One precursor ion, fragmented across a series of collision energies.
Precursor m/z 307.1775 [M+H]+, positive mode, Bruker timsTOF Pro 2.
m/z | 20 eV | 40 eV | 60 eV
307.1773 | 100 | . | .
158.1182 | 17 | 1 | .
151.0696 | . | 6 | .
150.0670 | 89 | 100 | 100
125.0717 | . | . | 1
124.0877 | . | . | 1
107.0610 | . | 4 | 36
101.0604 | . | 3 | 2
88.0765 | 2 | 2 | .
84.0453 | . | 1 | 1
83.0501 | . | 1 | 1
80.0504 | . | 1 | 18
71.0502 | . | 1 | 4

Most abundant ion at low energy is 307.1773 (C15H23N4O3+); at high energy it is 150.0670 (C7H8N3O+).
{"formula": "C15H22N4O3", "smiles": "Cc1cc(NC(=O)N2CC(C)OC3(CCOC3)C2)nnc1C"}
